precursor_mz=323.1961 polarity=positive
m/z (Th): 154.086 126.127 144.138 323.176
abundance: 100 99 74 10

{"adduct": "[M+H]+", "formula": "C17H26N2O4", "precursor_ion": "C17H27N2O4+", "fragments": "154.086 C8H12NO2+; 144.138 C8H18NO+; 126.127 C8H16N+", "smiles": "COc1ccc(NC(=O)NCC(O)C2CCCCC2)c(OC)c1", "instrument": "Orbitrap ID-X", "collision_energy": "30% (normalized)"}
